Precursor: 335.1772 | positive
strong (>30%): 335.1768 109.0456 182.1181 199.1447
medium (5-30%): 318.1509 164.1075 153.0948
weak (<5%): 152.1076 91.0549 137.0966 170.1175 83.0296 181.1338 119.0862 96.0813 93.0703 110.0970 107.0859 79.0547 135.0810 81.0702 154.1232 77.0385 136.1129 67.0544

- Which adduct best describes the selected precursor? [M+H]+
- Formula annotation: C18H23FN2O3
- Determine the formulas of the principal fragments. 199.1447 C10H19N2O2+, 182.1181 C10H16NO2+, 109.0456 C7H6F+
- Diagnostic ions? 109.0456 = fluorobenzyl
- Groups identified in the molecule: amide, benzene ring, piperidine, aryl fluoride
- Top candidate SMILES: NC(=O)C1CCOC1C1CCN(C(=O)Cc2ccc(F)cc2)CC1
- Which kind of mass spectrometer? Bruker timsTOF Pro 2
- CE: 20/40/60 eV combined
- Collision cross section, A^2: 178.8
